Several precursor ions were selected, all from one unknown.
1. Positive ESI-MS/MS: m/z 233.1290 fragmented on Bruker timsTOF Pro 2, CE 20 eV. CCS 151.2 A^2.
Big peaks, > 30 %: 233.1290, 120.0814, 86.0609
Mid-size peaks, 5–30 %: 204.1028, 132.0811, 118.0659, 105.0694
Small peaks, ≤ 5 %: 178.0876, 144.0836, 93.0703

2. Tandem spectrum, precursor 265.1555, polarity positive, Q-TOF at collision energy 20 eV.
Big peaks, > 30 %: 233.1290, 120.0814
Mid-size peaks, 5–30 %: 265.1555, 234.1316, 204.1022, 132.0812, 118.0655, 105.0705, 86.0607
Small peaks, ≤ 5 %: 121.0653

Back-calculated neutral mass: 264.1479 from 233.1290 as [M+H-CH3OH]+; 264.1482 from 265.1555 as [M+H]+.
Formula: C14H20N2O3
Fragments: from the [M+H]+ precursor, 233.1290 C13H17N2O2+; 132.0812 C9H10N+; 120.0814 C8H10N+; 118.0655 C8H8N+; 86.0607 C4H8NO+
Smiles: c1ccc(COC)c(CNC(=O)C2CNCCO2)c1
